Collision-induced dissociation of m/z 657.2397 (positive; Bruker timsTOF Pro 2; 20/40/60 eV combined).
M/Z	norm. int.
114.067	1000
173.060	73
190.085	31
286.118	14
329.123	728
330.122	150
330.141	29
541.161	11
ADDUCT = [2M+H]+
FORMULA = C14H15F3N4O2
SMILES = Cc1nc(CNC(=O)NCc2ccccc2CC(F)(F)F)no1
NAME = 3-[(5-methyl-1,2,4-oxadiazol-3-yl)methyl]-1-{[2-(2,2,2-trifluoroethyl)phenyl]methyl}urea
